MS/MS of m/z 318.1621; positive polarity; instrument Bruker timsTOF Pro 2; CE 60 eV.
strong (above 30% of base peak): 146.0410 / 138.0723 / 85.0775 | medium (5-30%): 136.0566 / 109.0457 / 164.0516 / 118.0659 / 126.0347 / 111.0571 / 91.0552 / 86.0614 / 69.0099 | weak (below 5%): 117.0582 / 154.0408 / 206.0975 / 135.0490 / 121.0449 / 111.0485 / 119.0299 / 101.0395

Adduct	[M+H]+
Neutral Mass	317.1540
Precursor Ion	C17H21FN3O2+
Fragments	146.0410 C9H5FN+, 138.0723 C8H9FN+, 136.0566 C8H7FN+, 109.0457 C7H6F+, 85.0775 C4H9N2+
Formula	C17H20FN3O2
Smiles	CCCc1noc(CCCC(=O)N2CCc3ccc(F)cc32)n1
